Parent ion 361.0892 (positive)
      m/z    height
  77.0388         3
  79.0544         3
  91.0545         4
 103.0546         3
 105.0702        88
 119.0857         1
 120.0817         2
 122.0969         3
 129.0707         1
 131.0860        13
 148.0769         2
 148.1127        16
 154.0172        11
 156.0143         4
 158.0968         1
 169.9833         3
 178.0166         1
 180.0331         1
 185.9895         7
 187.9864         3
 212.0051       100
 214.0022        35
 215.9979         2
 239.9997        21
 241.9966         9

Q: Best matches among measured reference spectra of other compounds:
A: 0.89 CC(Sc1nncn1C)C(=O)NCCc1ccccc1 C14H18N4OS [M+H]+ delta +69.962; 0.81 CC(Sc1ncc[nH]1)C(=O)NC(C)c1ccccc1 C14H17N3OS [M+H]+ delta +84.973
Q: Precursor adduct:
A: [M+H]+
Q: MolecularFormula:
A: C17H17ClN4OS
Q: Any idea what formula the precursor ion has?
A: C17H18ClN4OS+
Q: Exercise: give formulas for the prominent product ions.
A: 239.9997 C9H7ClN3OS+; 212.0051 C8H7ClN3S+; 154.0172 C6H5ClN3+; 148.1127 C10H14N+; 105.0702 C8H9+
Q: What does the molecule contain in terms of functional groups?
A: amide; thioether; benzene ring; pyridine; imidazole; aryl chloride
Q: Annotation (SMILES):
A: CC(Sc1nc2cc(Cl)cnc2[nH]1)C(=O)NCCc1ccccc1
Q: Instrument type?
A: Bruker timsTOF Pro 2
Q: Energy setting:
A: 40 eV
Q: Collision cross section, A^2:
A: 184.7
